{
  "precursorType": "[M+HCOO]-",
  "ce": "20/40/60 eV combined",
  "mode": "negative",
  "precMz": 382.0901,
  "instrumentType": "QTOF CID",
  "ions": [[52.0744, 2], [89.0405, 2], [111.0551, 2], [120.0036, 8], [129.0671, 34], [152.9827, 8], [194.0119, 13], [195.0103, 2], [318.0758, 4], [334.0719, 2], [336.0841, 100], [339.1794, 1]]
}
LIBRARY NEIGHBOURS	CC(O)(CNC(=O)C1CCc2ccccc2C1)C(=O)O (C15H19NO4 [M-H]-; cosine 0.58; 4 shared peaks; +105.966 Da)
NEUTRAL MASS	337.0919
FORMULA	C15H19N3O2S2
FRAGMENTS	336.0841 C15H18N3O2S2-, 318.0758 C15H16N3OS2-, 194.0119 C9H8NS2-, 129.0671 C5H9N2O2-
NEUTRAL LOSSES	CH2O2 (formic acid from the adduct) to 336.0841
SMILES	C1C(O)CNC1C(=O)NCCc1ccc(-c2csc(C)n2)s1
